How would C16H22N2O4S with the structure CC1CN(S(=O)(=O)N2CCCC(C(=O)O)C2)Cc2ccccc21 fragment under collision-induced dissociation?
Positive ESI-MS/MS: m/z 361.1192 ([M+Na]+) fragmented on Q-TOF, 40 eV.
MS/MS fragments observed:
above 30% of base peak: [120.053	132.082 [C9H10N+]	168.082	214.019 [C8H8NO4S+]	361.120 [C16H22N2NaO4S+]]
Collision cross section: 182.9
